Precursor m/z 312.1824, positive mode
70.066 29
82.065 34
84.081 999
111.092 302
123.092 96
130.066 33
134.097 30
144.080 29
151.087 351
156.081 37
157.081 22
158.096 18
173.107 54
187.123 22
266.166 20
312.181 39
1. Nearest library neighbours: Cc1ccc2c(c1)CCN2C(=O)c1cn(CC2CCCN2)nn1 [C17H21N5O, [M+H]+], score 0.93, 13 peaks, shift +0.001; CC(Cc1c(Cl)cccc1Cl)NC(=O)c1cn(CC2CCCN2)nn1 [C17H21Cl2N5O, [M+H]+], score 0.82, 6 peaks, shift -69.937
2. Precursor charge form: [M+H]+
3. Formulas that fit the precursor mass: C9H23ClFN9 (+0.7 ppm), C17H21N5O (+1.6 ppm), C17H29NS2 (+3.2 ppm), C16H25NO5 (+5.9 ppm), C14H31ClNO2P (-9.5 ppm); 20 CHNOPSFCl formulas within 10 ppm
4. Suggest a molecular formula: C17H21N5O
5. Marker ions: 70.066 = pyrrolinium (proline/pyrrolidine immonium)
6. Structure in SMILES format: CC1Cc2ccccc2N1C(=O)c1cn(CC2CCCN2)nn1
7. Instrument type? Bruker timsTOF Pro 2
8. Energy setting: 20/40/60 eV combined
9. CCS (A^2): 180.2
